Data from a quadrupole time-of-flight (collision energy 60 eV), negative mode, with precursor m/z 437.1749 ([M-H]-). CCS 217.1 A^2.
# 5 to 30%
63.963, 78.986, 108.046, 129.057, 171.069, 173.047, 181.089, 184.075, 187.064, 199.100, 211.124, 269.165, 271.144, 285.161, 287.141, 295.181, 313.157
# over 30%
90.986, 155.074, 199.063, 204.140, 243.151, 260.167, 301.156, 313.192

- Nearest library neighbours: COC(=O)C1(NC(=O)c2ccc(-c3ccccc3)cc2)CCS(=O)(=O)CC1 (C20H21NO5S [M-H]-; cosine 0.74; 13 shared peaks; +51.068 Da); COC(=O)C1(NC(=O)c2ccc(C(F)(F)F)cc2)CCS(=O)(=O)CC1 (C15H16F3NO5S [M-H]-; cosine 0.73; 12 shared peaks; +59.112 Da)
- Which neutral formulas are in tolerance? C21H30N2O6S (-0.6 ppm), C17H33ClF2O8 (-2.3 ppm), C11H32Cl2N10O2S (+3.3 ppm), C25H24F6 (+9.0 ppm); 194 CHNOPSFCl formulas within 10 ppm
- Give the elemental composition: C21H30N2O6S
- Report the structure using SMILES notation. O=C(OC)C1(NC(=O)c2ccc(CN3CC(C)OC(C)C3)cc2)CCS(=O)(=O)CC1
- Structure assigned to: methyl 4-{4-[(2,6-dimethylmorpholin-4-yl)methyl]benzamido}-1,1-dioxo-1lambda6-thiane-4-carboxylate
